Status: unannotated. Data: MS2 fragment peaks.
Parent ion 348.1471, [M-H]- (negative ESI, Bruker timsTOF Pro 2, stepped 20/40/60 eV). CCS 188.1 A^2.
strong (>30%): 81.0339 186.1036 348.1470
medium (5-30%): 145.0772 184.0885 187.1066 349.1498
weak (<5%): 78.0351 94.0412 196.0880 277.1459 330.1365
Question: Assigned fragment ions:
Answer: 186.1036 C11H12N3-; 184.0885 C11H10N3-; 94.0412 C4H4N3-
Question: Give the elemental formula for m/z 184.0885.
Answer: C11H10N3-
Question: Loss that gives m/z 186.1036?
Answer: C8H6N2O2
Question: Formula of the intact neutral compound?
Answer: C19H19N5O2
Question: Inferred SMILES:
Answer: Cc1cccc(Cn2nccc2NC(=O)C(=O)NCc2cccnc2)c1
